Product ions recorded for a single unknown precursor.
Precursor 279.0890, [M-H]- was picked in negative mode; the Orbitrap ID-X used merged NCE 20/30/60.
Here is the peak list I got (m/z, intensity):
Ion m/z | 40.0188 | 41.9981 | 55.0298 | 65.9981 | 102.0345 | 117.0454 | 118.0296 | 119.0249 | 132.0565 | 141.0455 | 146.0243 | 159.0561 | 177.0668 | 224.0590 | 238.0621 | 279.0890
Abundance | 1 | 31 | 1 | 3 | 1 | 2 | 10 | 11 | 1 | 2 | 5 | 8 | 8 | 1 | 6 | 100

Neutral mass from [M-H]-: 279.0890 + 1.0073 = 280.0963 Da.
At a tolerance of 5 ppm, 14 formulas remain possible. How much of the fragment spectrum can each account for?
C7H14ClFN8O -0.1 ppm, 67%
C15H12N4O2 +0.9 ppm, 100%
C12H13FN4O3 -3.2 ppm, 92%
Top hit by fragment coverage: C15H12N4O2 [+0.9 ppm, RDBE 12]
Breaking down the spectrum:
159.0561 C9H7N2O-, loss of C6H4N2O
119.0249 C6H3N2O-, loss of C9H8N2O
118.0296 C7H4NO-, loss of C8H7N3O
65.9981 C3NO-, loss of C12H11N3O
41.9981 CNO-, loss of C14H11N3O; cyanate
Match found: C15H12N4O2 / Cc1noc(-c2ccccc2C(=O)Nc2ccncc2)n1
